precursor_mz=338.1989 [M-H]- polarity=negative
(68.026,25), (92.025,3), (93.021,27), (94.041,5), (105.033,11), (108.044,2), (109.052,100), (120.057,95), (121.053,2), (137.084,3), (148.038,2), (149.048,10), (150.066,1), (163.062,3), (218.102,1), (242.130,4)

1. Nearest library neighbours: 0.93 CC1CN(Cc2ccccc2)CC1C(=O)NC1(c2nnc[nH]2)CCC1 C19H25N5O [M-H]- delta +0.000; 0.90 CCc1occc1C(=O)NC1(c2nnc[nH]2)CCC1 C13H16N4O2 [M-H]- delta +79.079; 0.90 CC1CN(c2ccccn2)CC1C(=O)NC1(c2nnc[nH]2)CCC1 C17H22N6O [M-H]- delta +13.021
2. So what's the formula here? C19H25N5O
3. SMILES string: O=C(NC1(c2nnc[nH]2)CCC1)C1CCCN(Cc2ccccc2)C1
4. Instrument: Bruker timsTOF Pro 2
5. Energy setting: 60 eV
6. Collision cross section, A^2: 185.5
